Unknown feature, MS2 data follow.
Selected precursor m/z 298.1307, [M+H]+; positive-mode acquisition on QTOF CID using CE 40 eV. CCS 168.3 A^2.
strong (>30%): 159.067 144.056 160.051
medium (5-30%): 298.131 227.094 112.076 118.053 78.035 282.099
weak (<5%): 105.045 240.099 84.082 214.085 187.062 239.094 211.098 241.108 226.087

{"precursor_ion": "C15H16N5O2+", "fragments": "282.099 C14H12N5O2+; 227.094 C12H11N4O+; 160.051 C8H6N3O+; 159.067 C8H7N4+; 144.056 C8H6N3+; 118.053 C7H6N2+; 112.076 C6H10NO+; 78.035 C5H4N+", "formula": "C15H15N5O2", "rdbe": "11", "smiles": "C1NC(=O)CCC1(C)c1nc(-c2cnc3ccccn23)no1"}
